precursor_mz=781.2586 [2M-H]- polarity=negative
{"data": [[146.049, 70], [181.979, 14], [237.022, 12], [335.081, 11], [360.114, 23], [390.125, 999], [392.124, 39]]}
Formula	C17H21N5O4S
Smiles	CCc1noc2ncc(S(=O)(=O)NC3CCOC3c3cnn(CC)c3)cc12
Instrument	Bruker timsTOF Pro 2
Collision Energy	20/40/60 eV combined
Ccs	258.4
